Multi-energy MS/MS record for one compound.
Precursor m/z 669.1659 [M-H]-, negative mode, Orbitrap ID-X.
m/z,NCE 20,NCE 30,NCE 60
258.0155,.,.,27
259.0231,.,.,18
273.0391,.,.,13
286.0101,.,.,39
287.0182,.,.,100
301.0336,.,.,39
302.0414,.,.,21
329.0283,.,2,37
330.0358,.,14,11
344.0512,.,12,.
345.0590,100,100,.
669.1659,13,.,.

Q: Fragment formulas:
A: 329.0283 C16H9O8-; 302.0414 C15H10O7-; 301.0336 C15H9O7-; 287.0182 C14H7O7-; 286.0101 C14H6O7-; 259.0231 C13H7O6-; 258.0155 C13H6O6-
Q: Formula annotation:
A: C29H34O18
Q: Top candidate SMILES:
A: O=c1c(OC2OC(COC3OC(CO)C(O)C(O)C3O)C(O)C(O)C2O)c(-c2ccc(O)c(OC)c2)oc2cc(O)c(OC)c(O)c12
Q: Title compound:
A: Spinacetin 3-gentiobioside
